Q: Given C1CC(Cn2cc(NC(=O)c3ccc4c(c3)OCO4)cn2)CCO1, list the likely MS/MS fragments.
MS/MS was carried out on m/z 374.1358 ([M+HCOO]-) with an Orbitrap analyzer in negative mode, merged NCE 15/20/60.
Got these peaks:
+++ >30%: 328.130
++ 5-30%: 44.998	93.034	108.020	229.048
+ <5%: 91.018	121.029
